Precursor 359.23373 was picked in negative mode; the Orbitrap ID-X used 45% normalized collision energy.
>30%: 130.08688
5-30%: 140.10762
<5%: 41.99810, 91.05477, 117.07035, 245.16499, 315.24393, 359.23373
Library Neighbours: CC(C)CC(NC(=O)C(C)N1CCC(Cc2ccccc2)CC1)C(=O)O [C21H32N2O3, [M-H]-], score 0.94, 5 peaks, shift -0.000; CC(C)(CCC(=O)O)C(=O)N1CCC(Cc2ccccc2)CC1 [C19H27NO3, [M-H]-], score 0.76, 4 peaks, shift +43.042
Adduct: [M-H]-
Candidate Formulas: C11H30F2N8O3 (+0.3 ppm), C21H32N2O3 (-0.8 ppm), C18H33FN2O4 (-4.0 ppm); 10 CHNOPSFCl formulas within 5 ppm
Formula: C21H32N2O3
Fragments: 315.24393 C20H31N2O-; 140.10762 C8H14NO-; 130.08688 C6H12NO2-; 91.05477 C7H7-
Neutral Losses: CO2 (carbon dioxide) to 315.24393
Smiles: CCC(C)C(NC(=O)C(C)N1CCC(Cc2ccccc2)CC1)C(=O)O
